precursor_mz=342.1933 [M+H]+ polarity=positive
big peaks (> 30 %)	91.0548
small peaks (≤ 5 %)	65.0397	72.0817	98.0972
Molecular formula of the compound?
C18H23N5O2
Which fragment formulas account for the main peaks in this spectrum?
98.0972 C6H12N+, 91.0548 C7H7+, 72.0817 C4H10N+
Is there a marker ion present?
91.0548 = benzyl/tropylium; 72.0817 = valine immonium
Structural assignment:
CC(C)C1C(=O)NCCN1C(=O)Nc1ccn(Cc2ccccc2)n1
Instrument:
Bruker timsTOF Pro 2
Energy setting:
60 eV
Collision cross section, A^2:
186.6
